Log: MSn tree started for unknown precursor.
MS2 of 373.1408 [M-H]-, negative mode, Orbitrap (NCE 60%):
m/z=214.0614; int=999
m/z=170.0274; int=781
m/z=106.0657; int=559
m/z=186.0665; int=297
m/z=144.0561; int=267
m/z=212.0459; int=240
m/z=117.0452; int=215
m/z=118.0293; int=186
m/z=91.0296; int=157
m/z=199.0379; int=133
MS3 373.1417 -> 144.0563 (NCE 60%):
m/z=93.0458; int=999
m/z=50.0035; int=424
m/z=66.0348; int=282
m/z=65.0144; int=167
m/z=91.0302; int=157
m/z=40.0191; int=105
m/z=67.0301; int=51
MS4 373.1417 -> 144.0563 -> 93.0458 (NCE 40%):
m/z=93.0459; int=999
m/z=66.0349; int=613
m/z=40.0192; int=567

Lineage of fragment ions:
C20H17N6O2- -(C12H11N3O2)-> C8H6N3- -(C3HN)-> C5H5N2-
formula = C20H18N6O2
smiles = COc1cccc(-c2cc(NC(=O)c3cccc(-n4cccn4)n3)n(C)n2)c1
